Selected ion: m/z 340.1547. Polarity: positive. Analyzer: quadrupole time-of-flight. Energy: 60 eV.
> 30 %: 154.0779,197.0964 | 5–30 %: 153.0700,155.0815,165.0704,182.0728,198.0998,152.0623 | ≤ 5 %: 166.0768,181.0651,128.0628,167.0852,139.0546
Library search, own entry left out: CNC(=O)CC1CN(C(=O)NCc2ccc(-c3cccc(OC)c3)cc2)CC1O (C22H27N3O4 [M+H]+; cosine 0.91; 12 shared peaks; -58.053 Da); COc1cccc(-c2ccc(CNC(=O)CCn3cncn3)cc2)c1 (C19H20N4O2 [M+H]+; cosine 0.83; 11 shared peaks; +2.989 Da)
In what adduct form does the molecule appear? [M+H]+
Uncharged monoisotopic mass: 339.1471
Elemental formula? C20H21NO4
Major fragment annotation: 197.0964 C14H13O+, 182.0728 C13H10O+, 181.0651 C13H9O+, 165.0704 C13H9+, 154.0779 C12H10+, 153.0700 C12H9+, 152.0623 C12H8+
Tentative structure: c1c(OC)cccc1-c1ccc(CNC(=O)C2CC(C(=O)O)C2)cc1
